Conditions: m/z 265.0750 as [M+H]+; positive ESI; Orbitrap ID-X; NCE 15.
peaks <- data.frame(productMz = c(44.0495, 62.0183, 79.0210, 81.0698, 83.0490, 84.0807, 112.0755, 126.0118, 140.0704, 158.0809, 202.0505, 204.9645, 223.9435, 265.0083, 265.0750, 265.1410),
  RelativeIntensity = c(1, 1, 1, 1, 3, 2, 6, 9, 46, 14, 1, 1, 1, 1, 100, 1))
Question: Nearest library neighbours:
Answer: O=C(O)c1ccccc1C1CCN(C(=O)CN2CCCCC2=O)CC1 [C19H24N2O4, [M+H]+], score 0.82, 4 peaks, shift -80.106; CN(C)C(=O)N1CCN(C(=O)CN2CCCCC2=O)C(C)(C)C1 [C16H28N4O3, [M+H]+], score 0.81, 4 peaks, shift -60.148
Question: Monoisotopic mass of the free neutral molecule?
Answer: 264.0681
Question: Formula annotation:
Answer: C11H12N4O2S
Question: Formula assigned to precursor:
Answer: C11H13N4O2S+
Question: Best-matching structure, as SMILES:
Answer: CN1CCCC(c2nc(-c3ccsn3)no2)C1=O
